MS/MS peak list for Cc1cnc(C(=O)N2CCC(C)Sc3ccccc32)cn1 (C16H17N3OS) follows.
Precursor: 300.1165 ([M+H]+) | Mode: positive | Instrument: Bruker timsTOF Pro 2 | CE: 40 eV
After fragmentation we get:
<pre>
66.034:8.3
93.045:100.0
121.041:7.5
136.022:5.1
146.098:2.6
228.059:5.0
</pre>
Collision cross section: 164.9
